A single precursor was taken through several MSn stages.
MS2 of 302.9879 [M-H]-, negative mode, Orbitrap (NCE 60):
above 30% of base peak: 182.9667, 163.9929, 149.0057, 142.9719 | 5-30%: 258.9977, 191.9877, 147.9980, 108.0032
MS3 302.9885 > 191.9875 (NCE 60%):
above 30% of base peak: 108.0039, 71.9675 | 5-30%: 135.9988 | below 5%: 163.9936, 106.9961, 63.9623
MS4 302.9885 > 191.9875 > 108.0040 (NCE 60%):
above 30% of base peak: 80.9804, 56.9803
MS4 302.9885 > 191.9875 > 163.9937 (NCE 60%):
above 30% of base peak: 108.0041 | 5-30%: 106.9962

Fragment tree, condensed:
C15H8ClO3S- -(C6H4Cl)-> C9H4O3S- -(C3O3)-> C6H4S-
C15H8ClO3S- -(C6H4Cl)-> C9H4O3S- -(CO)-> C8H4O2S-
FORMULA: C15H9ClO3S
SMILES: O=c1oc2ccccc2c(O)c1Sc1ccc(Cl)cc1
